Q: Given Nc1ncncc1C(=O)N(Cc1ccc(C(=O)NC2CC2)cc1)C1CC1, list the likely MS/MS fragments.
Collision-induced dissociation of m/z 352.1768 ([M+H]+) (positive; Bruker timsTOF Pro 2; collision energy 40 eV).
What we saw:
	mz[90.0474]=4 C7H6+
	mz[91.0549]=3 C7H7+
	mz[118.0422]=13
	mz[118.0656]=4 C8H8N+
	mz[122.0359]=38 C5H4N3O+
	mz[128.0631]=8 C10H8+
	mz[129.0711]=42 C10H9+
	mz[131.0739]=10 C9H9N+
	mz[144.0822]=6 C10H10N+
	mz[145.0896]=100 C10H11N+
	mz[172.0770]=9 C11H10NO+
	mz[173.0844]=14 C9H9N4+
	mz[174.0923]=36 C11H12NO+
	mz[210.0674]=5 C12H8N3O+
	mz[238.0617]=6 C13H8N3O2+
	mz[295.1202]=8 C16H15N4O2+
